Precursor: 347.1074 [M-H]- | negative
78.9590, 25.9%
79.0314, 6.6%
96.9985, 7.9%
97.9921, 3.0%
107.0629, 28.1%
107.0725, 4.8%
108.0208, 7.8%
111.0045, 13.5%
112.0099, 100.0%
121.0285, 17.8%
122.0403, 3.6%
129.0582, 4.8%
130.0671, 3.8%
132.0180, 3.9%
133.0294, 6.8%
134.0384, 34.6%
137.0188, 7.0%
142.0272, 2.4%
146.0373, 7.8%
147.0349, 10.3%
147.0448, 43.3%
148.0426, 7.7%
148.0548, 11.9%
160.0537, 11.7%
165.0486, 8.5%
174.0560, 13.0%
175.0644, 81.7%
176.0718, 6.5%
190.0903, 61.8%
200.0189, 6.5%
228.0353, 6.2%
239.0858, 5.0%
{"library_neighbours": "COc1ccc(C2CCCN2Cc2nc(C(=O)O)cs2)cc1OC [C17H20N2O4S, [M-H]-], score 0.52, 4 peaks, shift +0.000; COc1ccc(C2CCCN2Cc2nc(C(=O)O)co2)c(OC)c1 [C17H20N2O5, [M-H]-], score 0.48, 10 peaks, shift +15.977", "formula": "C17H20N2O4S", "fragments": "175.0644 C10H9NO2-, 147.0448 C9H7O2-, 134.0384 C8H6O2-, 121.0285 C7H5O2-, 112.0099 C4H4N2S-", "smiles": "COc1ccc(C2CCCN2Cc2nc(C(=O)O)cs2)c(OC)c1", "instrument": "Bruker timsTOF Pro 2", "collision_energy": "60 eV", "ccs": "177.8"}
